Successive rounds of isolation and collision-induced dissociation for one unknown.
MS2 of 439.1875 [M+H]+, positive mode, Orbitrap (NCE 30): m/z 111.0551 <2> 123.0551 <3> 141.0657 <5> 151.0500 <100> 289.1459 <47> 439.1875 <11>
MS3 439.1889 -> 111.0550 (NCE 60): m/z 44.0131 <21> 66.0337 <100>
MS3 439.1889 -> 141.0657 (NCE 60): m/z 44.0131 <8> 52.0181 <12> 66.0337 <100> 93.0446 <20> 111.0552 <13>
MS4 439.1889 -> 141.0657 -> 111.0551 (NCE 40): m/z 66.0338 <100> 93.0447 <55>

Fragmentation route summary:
C22H24FN6O3+ -(C17H17FN4O2)-> C5H7N2O+
Best-fit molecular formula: C22H23FN6O3. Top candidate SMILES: COc1ccc(-c2ncnc(N3CCN(C(=O)Cn4cnc(C)cc4=O)CC3)c2F)cc1.
